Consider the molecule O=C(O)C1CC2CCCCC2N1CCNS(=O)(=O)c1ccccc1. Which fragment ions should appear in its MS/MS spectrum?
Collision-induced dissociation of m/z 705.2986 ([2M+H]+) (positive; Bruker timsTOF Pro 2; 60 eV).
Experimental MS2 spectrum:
140.9986=0.02
184.0425=0.05
196.1340=0.10
211.0539=0.05
257.0579=0.09
307.1475=0.61
353.1526=1.00
CCS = 251.4
